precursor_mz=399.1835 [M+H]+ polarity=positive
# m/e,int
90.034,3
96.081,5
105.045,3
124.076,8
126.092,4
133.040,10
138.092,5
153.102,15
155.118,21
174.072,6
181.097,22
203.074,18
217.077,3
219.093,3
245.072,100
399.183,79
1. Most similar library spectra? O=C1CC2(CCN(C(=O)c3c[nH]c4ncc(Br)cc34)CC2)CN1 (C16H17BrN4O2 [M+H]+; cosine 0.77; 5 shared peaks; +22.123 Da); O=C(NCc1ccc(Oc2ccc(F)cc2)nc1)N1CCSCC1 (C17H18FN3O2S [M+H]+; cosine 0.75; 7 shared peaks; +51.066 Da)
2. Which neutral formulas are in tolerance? C18H24F2N4O4 (-0.8 ppm), C21H23FN4O3 (+2.0 ppm), C18H33Cl2FN2S (+9.2 ppm); 106 CHNOPSFCl formulas within 10 ppm
3. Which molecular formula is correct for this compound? C21H23FN4O3
4. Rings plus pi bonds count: 12
5. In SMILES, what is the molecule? Fc1ccc(Oc2cc(CNC(=O)N3CCCC4C(=O)N(C)CC43)ccn2)cc1
6. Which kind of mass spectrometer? Bruker timsTOF Pro 2
7. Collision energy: stepped 20/40/60 eV
8. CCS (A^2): 195.6
